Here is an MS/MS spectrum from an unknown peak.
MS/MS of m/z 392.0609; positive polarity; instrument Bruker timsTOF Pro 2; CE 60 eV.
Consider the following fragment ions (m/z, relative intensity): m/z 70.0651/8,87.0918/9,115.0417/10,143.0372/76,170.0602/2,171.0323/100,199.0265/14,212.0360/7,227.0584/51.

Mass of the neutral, [M+H]+ basis: 392.0609 - 1.0073 = 391.0536 Da
The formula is C17H18BrN3O3 (+1.2 ppm, RDBE 10).
Formulas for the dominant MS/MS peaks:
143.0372 C9H5NO+, loss of C8H14BrN2O2
87.0918 C4H11N2+, loss of C13H8BrNO3
70.0651 C4H8N+, loss of C13H11BrN2O3; pyrrolinium (proline/pyrrolidine immonium)
Our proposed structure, NC1CCN(C(=O)c2c[nH]cc2-c2cc(Br)c3c(c2)OCCO3)C1, matches the formula C17H18BrN3O3.
Stereo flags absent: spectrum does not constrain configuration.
